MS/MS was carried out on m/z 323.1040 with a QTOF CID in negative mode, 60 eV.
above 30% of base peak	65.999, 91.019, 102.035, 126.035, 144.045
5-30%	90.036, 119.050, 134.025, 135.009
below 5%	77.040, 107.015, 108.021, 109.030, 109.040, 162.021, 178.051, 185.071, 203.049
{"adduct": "[M-H]-", "formula": "C18H16N2O4", "rdbe": "12", "smiles": "CC(NC(=O)c1ccc(O)cc1O)c1ncc(-c2ccccc2)o1"}
